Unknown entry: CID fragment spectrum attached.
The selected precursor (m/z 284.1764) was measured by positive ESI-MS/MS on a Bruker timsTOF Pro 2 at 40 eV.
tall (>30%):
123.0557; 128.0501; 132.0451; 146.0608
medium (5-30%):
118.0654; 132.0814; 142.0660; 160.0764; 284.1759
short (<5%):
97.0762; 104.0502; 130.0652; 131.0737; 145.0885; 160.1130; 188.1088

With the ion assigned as [M+H]+, the free molecule has mass 284.1764 - 1.0073 = 283.1691.
Q: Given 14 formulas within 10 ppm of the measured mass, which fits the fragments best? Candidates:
C9H23ClFN7 +1.3 ppm, 60%
C14H22FN3O2 -1.7 ppm, 19%
C17H21N3O +2.3 ppm, 100%
C7H19F2N9O +3.7 ppm, 60%
Record: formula C17H21N3O; mass accuracy +2.3 ppm; RDBE 9; chosen by fragment support.
The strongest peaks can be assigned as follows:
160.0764 C10H10NO+, loss of C7H12N2
146.0608 C9H8NO+, loss of C8H14N2
142.0660 C10H8N+, loss of C7H14N2O
132.0451 C8H6NO+, loss of C9H16N2
128.0501 C9H6N+, loss of C8H16N2O
123.0557 C6H7N2O+, loss of C11H15N
118.0654 C8H8N+, loss of C9H14N2O
Structural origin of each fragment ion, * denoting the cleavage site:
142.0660 *C1CCCN(*)c2ccccc21
123.0557 *C(=O)c1cc(C)nn1C
The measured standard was 1-(1,3-dimethyl-1H-pyrazole-5-carbonyl)-5-methyl-2,3,4,5-tetrahydro-1H-1-benzazepine (C17H21N3O), SMILES Cc1cc(C(=O)N2CCCC(C)c3ccccc32)n(C)n1.
